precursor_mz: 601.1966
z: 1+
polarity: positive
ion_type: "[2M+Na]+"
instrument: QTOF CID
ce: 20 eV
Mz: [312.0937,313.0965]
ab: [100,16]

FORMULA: C12H14F3N3O2
PRECURSOR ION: C24H28F6N6NaO4+
